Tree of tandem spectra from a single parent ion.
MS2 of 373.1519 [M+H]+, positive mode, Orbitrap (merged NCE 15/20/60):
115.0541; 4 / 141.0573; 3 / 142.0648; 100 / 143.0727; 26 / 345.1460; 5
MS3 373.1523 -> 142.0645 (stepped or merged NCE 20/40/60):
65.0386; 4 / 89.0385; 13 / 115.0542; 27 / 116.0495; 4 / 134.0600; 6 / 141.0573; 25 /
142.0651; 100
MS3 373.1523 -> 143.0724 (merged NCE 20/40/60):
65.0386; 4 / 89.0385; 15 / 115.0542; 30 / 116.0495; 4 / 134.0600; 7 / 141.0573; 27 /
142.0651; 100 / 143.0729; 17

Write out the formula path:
C19H17N8O+ -(C9H9N7O)-> C10H8N+
C19H17N8O+ -(C9H8N7O)-> C10H9N+
Formula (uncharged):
C19H16N8O
Structure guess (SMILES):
OCCn1cc(-c2cnc3nnn(Cc4ccc5ncccc5c4)c3n2)cn1
